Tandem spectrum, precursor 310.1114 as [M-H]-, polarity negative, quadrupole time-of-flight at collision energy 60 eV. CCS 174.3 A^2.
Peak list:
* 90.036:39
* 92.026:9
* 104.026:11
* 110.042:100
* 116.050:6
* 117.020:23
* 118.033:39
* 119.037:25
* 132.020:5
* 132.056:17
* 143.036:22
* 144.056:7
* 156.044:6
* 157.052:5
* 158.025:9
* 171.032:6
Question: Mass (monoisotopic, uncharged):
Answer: 311.1182
Question: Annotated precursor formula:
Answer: C16H13FN5O-
Question: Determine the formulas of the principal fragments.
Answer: 143.036 C7H3N4-; 132.056 C7H6N3-; 119.037 C5H3N4-; 117.020 C5HN4-; 110.042 C6H5FN-
Question: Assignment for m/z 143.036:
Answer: C7H3N4-
Question: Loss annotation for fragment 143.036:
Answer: C9H10FNO
Question: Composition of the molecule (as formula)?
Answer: C16H14FN5O
Question: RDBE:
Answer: 12
Question: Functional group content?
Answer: lactam; aniline nitrogen; nitrile; benzene ring; aryl fluoride
Question: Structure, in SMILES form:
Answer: N#Cc1cnc(NC2CCCN(c3ccccc3F)C2=O)cn1
